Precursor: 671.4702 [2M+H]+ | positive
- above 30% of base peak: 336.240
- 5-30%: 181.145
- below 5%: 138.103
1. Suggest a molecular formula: C17H29N5O2
2. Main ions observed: 336.240 C17H30N5O2+; 181.145 C9H17N4+
3. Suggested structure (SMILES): c1(C(C)C)nnc2n1CCN(C(=O)NCC1CCOC(C)C1)C2C
4. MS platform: Bruker timsTOF Pro 2
5. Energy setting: stepped 20/40/60 eV
6. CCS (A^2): 261.6
